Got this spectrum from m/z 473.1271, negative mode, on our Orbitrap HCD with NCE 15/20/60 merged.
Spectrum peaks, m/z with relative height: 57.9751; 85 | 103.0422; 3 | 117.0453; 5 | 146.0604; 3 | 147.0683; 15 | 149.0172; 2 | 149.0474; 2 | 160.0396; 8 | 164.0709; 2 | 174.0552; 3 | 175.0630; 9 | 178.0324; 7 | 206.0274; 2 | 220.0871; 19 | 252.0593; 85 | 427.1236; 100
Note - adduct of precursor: [M+HCOO]-. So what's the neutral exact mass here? 428.1307. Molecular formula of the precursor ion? C25H21N4O4S-. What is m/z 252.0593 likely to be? C14H10N3S-. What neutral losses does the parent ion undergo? CH2O2 (formic acid from the adduct) to 427.1236. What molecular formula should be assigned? C24H20N4O2S. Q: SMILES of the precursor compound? CC(=O)Nc1ccc(C(=O)CSc2nnc(-c3ccccc3)n2-c2ccccc2)cc1.
